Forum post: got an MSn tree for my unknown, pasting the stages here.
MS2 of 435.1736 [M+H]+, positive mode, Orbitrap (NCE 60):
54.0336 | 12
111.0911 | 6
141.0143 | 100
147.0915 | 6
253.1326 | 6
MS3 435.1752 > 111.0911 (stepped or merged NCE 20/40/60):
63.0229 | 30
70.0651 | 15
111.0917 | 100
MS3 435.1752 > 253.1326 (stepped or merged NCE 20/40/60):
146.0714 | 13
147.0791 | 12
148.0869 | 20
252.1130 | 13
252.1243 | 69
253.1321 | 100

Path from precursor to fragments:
C23H21F2N6O+ -(C17H10F2N4O)-> C6H11N2+
FORMULA	C23H20F2N6O
SMILES	Fc1cccc(F)c1C(=O)Nc1ccc(Nc2ccc(-n3nc(C)c(C)c3C)nn2)cc1
